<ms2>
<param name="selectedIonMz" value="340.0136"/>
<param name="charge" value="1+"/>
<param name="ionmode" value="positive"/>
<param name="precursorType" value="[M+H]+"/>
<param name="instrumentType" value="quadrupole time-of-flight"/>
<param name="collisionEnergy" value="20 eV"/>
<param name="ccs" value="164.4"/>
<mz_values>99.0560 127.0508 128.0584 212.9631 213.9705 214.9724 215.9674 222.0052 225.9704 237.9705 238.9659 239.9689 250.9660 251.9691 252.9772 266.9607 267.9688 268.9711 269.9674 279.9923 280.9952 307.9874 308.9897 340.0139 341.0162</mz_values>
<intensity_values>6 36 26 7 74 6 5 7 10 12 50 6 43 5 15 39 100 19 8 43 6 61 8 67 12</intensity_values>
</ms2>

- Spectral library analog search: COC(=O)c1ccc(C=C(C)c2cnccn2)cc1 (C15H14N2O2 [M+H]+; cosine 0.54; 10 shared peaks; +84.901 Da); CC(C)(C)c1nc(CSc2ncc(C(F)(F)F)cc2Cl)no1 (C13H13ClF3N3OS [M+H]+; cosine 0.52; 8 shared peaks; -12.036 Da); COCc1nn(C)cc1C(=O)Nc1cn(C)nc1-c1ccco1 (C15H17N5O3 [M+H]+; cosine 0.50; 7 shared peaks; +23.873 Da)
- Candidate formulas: C14H5N5O4S (+0.3 ppm), C11H9ClF3N3O2S (+2.1 ppm), C10H14Cl2F3NO2S (-3.3 ppm), C7H16ClFN3O3PS2 (+5.9 ppm), C10H6F4N3O4P (+9.2 ppm); 105 CHNOPSFCl formulas within 10 ppm
- Formula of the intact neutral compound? C11H9ClF3N3O2S
- Best-matching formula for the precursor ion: C11H10ClF3N3O2S+
- Peak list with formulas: 307.9874 C10H6ClF3N3OS+; 279.9923 C9H6ClF3N3S+; 213.9705 C6H4ClF3NS+
- Parent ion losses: CH4O (methanol) to 307.9874
- Which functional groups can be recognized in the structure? methoxy; thioether; pyridine; trifluoromethyl; aryl chloride
- Assigned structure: c1nc(SCc2noc(COC)n2)c(Cl)cc1C(F)(F)F
